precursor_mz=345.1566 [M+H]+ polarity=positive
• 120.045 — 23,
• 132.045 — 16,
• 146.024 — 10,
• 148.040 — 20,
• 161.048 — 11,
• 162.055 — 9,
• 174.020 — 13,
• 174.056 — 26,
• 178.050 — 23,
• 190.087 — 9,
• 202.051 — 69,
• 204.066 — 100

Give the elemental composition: C17H20N4O4. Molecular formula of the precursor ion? C17H21N4O4+. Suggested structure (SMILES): CCC1CN(C(=O)c2cn(-c3ccc4c(c3)OCCO4)nn2)CCO1. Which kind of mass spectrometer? Bruker timsTOF Pro 2. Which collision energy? 40 eV. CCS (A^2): 268.6.
